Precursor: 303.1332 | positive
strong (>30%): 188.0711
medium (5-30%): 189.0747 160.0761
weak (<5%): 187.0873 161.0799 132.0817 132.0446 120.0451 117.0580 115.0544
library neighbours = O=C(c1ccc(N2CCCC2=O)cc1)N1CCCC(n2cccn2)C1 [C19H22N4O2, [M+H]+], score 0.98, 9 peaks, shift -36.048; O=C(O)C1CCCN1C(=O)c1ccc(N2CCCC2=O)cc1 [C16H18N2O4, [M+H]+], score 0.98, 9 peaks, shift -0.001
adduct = [M+H]+
formula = C16H18N2O4
fragments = 188.0711 C11H10NO2+, 160.0761 C10H10NO+
smiles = O=C(NC1CC(C(=O)O)C1)c1ccc(N2CCCC2=O)cc1
instrument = Bruker timsTOF Pro 2
collision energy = 40 eV
ccs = 173.7
